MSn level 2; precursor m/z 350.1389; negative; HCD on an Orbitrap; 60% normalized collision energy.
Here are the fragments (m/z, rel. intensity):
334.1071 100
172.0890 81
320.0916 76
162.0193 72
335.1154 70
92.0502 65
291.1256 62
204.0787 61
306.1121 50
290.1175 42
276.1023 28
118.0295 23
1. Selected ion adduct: [M-H]-
2. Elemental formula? C21H21NO4
3. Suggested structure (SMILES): CC1(C)C(=O)C(C)(C)c2cc(C(=O)Nc3ccc(C(=O)O)cc3)ccc21
